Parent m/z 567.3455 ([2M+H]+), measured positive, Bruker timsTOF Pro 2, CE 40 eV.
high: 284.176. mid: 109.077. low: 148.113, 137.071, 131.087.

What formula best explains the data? C17H21N3O. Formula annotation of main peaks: 284.176 C17H22N3O+; 148.113 C10H14N+; 109.077 C6H9N2+. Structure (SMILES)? Cc1n[nH]c(C)c1CC(=O)N1CCC1Cc1ccccc1.
